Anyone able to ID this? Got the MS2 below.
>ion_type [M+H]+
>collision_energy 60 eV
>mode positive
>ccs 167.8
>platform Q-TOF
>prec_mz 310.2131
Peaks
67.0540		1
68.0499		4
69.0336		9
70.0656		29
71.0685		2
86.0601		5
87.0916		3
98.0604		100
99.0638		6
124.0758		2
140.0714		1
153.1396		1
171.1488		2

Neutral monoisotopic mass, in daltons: 309.2052. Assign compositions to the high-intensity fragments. 98.0604 C5H8NO+, 86.0601 C4H8NO+, 70.0656 C4H8N+, 69.0336 C4H5O+, 68.0499 C4H6N+. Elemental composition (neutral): C16H27N3O3. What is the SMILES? O=C1CCCN1CCC(=O)N1CCN(C2CCCC2O)CC1.
